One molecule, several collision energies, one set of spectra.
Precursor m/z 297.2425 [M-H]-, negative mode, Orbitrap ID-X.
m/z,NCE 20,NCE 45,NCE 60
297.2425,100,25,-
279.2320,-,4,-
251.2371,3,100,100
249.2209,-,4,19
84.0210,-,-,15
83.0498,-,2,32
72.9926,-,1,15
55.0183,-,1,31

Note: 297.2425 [C18H33O3-] is the top peak at low CE, replaced by 251.2371 [C17H31O-] once the energy is high.
Main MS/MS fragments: 251.2371 C17H31O-, 84.0210 C4H4O2-, 83.0498 C5H7O-, 72.9926 C2HO3-, 55.0183 C3H3O-. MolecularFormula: C18H34O3. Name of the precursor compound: 2-hydroxyoleic acid. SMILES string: CCCCCCCCC=CCCCCCCC(O)C(=O)O.
